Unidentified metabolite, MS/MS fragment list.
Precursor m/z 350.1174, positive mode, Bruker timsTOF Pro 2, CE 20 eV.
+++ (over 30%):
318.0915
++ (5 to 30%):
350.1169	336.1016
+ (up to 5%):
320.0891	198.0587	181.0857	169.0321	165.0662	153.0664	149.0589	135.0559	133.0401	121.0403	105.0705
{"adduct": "[M+H]+", "precursor_ion": "C16H20N3O4S+", "formula": "C16H19N3O4S", "rdbe": "9", "groups": "ester; methoxy; sulfonamide; benzene ring; pyrazole", "smiles": "CCc1ccccc1S(=O)(=O)N1CC(c2cc(C(=O)OC)[nH]n2)C1"}
